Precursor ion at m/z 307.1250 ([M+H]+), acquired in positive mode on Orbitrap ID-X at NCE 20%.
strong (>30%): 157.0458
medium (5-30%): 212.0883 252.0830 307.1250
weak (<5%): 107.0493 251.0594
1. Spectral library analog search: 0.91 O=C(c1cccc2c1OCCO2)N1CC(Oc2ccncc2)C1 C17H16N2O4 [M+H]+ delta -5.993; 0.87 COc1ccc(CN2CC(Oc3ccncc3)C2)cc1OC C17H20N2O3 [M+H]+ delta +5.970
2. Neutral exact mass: 306.1180
3. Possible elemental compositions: C16H16F2N2O2 (-0.9 ppm), C11H14N8O3 (-3.8 ppm), C11H19F5N2S (-3.9 ppm); 22 CHNOPSFCl formulas within 5 ppm
4. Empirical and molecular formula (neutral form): C16H16F2N2O2
5. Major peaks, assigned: 212.0883 C11H12F2NO+, 157.0458 C8H7F2O+
6. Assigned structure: FC(F)Oc1ccc(CN2CC(Oc3ccncc3)C2)cc1
